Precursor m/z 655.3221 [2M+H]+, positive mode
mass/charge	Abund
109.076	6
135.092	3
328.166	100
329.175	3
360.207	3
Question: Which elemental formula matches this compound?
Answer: C18H21N3O3
Question: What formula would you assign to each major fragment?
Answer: 328.166 C18H22N3O3+; 109.076 C6H9N2+
Question: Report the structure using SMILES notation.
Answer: Cn1cncc1C1CC(NC(=O)c2ccc3c(c2)COC3)CCO1
Question: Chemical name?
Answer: N-[2-(1-methyl-1H-imidazol-5-yl)oxan-4-yl]-1,3-dihydro-2-benzofuran-5-carboxamide
Question: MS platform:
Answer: Bruker timsTOF Pro 2
Question: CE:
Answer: stepped 20/40/60 eV
Question: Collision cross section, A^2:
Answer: 258.2
